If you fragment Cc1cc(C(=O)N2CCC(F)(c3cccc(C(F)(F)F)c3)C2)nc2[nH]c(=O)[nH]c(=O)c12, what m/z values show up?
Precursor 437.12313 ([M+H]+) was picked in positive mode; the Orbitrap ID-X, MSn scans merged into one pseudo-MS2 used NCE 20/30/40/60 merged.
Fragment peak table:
strong (>30%): 204.04042 214.08382
medium (5-30%): 186.02976 133.03954 177.05100 78.03372 165.05098 130.03984 105.04461 176.04547 103.02892 185.05723
